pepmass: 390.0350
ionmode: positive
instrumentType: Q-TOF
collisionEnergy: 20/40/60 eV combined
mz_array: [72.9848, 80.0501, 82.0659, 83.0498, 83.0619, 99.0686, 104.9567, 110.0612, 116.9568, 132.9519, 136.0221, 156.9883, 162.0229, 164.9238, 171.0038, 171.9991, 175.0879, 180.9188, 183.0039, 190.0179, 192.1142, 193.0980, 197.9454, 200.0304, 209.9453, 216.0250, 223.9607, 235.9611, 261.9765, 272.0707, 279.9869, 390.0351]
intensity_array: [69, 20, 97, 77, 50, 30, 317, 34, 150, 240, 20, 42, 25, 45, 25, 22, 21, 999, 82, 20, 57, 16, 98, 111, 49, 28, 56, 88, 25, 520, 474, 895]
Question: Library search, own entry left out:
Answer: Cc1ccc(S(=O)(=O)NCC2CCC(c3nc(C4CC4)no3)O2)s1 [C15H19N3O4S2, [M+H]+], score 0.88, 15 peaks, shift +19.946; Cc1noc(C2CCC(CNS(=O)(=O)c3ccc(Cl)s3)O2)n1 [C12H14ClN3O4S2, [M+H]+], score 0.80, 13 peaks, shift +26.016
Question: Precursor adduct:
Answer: [M+H]+
Question: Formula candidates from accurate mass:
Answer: C13H14ClFN5O2PS (-0.3 ppm), C14H16ClN3O4S2 (+1.7 ppm), C13H16N3O5PS2 (+2.1 ppm), C11H13FN7O2PS2 (-4.3 ppm), C11H15F3N3O3PS2 (+8.4 ppm); 200 CHNOPSFCl formulas within 10 ppm
Question: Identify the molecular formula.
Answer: C14H16ClN3O4S2
Question: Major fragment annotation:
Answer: 279.9869 C9H11ClNO3S2+; 272.0707 C10H14N3O4S+; 180.9188 C4H2ClO2S2+
Question: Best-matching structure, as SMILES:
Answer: O=S(=O)(NCC1CCC(c2nc(C3CC3)no2)O1)c1ccc(Cl)s1
